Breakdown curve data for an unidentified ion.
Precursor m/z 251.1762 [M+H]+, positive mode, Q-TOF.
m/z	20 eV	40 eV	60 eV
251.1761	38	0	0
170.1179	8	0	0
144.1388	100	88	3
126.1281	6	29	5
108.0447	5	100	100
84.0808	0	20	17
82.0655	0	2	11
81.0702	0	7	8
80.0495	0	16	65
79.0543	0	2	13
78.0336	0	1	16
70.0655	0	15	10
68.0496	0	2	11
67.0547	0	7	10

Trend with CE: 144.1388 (C8H18NO+) dominant early, 108.0447 (C6H6NO+) dominant late.
Formula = C14H22N2O2
Smiles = Cc1cc[nH]c1C(=O)N1CCC(CO)(C(C)C)C1
Name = [1-(3-methyl-1H-pyrrole-2-carbonyl)-3-(propan-2-yl)pyrrolidin-3-yl]methanol
